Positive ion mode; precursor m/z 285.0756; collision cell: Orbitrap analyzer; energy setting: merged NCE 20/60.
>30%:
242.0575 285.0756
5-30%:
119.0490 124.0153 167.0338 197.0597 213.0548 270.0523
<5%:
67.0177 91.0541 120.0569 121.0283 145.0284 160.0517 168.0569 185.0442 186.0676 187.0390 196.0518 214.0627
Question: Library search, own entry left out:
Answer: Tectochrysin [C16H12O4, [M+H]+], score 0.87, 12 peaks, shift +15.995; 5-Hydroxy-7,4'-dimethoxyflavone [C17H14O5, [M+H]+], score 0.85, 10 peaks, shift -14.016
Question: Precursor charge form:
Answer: [M+H]+
Question: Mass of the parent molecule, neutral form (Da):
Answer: 284.0685
Question: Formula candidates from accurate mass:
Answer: C16H12O5 (-0.5 ppm), C11H15F3O3S (-3.8 ppm), C10H18Cl2N2O3 (-4.0 ppm), C9H9F5N4O (-4.7 ppm); 25 CHNOPSFCl formulas within 5 ppm
Question: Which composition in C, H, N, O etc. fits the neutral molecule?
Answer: C16H12O5
Question: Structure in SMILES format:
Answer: COc1cc(O)c2c(=O)cc(-c3ccc(O)cc3)oc2c1
Question: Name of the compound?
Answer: Genkwanin
